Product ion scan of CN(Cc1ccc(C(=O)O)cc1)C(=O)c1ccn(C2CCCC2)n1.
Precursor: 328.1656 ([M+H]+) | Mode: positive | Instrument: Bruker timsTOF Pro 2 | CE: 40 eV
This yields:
BEGIN PEAKS
    mz 77.039 abund 3 (C6H5+)
    mz 95.025 abund 100 (C4H3N2O+)
    mz 107.050 abund 34 (C7H7O+)
    mz 135.045 abund 65 (C8H7O2+)
    mz 148.076 abund 3 (C9H10NO+)
    mz 163.087 abund 35 (C9H11N2O+)
    mz 203.081 abund 6
    mz 229.061 abund 5 (C12H9N2O3+)
END PEAKS
CCS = 184.4
